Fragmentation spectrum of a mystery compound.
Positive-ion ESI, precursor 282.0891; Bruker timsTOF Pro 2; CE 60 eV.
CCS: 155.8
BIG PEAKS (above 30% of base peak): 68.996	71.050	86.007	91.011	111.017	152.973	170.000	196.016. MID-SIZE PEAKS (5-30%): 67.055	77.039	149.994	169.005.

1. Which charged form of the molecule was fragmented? [M+H]+
2. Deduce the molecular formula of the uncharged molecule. C10H14F3N3OS
3. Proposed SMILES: CC(CC1CCCO1)Nc1nnc(C(F)(F)F)s1
